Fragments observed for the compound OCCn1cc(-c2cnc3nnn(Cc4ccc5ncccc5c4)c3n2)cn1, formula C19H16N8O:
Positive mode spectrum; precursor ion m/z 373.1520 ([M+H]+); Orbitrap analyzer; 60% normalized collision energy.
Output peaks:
142.0651(100)[C10H8N+] 143.0730(30)[C10H9N+] 115.0542(5) 141.0575(3)[C10H7N+]
